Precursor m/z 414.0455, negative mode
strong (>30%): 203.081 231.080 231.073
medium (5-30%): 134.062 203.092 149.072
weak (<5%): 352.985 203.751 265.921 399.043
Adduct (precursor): [M-H]-
Which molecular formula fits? C19H18BrN3O3
Q: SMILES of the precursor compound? C1Cc2ncc(NC(=O)C3CC(=O)N(c4cccc(Br)c4)C3)cc2CO1
Which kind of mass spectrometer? Bruker timsTOF Pro 2
Which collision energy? 40 eV
Collision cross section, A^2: 208.6
